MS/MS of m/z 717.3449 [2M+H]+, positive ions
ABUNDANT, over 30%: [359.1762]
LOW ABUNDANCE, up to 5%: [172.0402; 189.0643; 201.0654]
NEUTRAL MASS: 358.1681
FORMULA: C23H22N2O2
FRAGMENTS: 359.1762 C23H23N2O2+; 201.0654 C11H9N2O2+
SMILES: c1c(C(=O)N2CC(c3ccccc3)C3CCCC32)[nH]c(=O)c2ccccc12
INSTRUMENT: Bruker timsTOF Pro 2
COLLISION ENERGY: 40 eV
CCS: 277.0
